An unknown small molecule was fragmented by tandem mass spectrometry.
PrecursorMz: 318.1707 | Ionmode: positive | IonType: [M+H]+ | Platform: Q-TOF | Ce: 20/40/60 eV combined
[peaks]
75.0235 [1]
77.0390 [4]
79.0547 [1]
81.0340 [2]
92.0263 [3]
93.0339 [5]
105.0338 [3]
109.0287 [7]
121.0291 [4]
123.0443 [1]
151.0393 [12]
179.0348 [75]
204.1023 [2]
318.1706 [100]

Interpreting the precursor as [M+H]+ gives M = 318.1707 - 1.0073, i.e. 317.1634 Da.
10 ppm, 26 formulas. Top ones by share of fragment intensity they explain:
C11H23N7O2S +0.1 ppm, 88%
C13H26F3NO2S -0.7 ppm, 72%
C9H25FN5O4P +1.9 ppm, 73%
C18H23NO4 +2.3 ppm, 100%
C16H25F2NOS +2.9 ppm, 88%
With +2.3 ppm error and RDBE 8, C18H23NO4 fits the fragments better than the alternatives.
Proposed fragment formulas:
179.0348 C9H7O4+, loss of C9H17N
151.0393 C8H7O3+, loss of C10H17NO
121.0291 C7H5O2+, loss of C11H19NO2
105.0338 C7H5O+, loss of C11H19NO3; benzoyl
93.0339 C6H5O+, loss of C12H19NO3
92.0263 C6H4O+, loss of C12H20NO3
77.0390 C6H5+, loss of C12H19NO4; phenyl
Identification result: 2-{3-[3-(but-2-en-1-yl)piperidine-1-carbonyl]phenoxy}acetic acid (C18H23NO4) with SMILES CC=CCC1CCCN(C(=O)c2cccc(OCC(=O)O)c2)C1.
Similar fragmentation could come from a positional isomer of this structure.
